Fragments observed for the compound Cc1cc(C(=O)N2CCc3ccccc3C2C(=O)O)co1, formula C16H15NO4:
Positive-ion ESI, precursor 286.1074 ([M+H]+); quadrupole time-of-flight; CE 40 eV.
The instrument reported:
Peak m/z	81.0336	105.0705	109.0288	132.0815
INTENSITY	0.06	0.02	1.00	0.24
ion	C5H5O+	C8H9+	C6H5O2+	C9H10N+
CCS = 163.4
